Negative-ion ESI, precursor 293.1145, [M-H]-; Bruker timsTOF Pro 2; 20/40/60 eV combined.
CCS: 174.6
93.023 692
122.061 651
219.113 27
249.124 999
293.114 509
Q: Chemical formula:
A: C14H18N2O5
Q: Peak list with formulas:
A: 249.124 C13H17N2O3-; 122.061 C7H8NO-; 93.023 C5H3NO-
Q: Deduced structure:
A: CCOc1cc(C(=O)NC2(C(=O)O)CCOCC2)ccn1
